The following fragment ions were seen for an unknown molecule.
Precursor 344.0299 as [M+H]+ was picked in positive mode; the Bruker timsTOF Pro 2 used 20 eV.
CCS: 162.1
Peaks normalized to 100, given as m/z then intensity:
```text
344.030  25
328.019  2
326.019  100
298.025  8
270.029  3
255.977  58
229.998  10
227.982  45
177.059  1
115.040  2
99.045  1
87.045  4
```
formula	C14H15BrFNO3
name	3-(8-bromo-6-fluoro-1,2,3,4-tetrahydroisoquinolin-2-yl)-2,2-dimethyl-3-oxopropanoic acid
smiles	CC(C)(C(=O)O)C(=O)N1CCc2cc(F)cc(Br)c2C1
